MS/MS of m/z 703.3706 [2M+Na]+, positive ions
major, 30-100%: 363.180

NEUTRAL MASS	340.1899
FORMULA	C19H24N4O2
PRECURSOR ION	C38H48N8NaO4+
INSTRUMENT	Bruker timsTOF Pro 2
COLLISION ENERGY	40 eV
CCS	285.1
